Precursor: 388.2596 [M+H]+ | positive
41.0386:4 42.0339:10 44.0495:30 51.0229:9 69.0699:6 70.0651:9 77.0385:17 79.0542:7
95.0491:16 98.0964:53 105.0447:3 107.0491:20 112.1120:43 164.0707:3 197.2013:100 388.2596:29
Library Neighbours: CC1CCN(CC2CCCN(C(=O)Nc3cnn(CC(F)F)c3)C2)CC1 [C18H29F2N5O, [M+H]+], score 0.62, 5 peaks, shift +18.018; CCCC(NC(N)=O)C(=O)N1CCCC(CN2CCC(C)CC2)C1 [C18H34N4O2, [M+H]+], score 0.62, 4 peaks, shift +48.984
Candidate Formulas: C22H33N3O3 (+0.3 ppm), C14H35ClFN7O2 (-0.4 ppm), C18H37F3NO2P (+2.4 ppm); 18 CHNOPSFCl formulas within 5 ppm
Formula: C22H33N3O3
Diagnostic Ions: 77.0385 = phenyl
Groups: amide; tertiary amine; benzene ring; piperidine
Smiles: CC1CCN(CC2CCCN(C(=O)CNC(=O)COc3ccccc3)C2)CC1
Instrument: Orbitrap ID-X, MSn scans merged into one pseudo-MS2
Collision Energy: NCE 20/40/45/60 merged
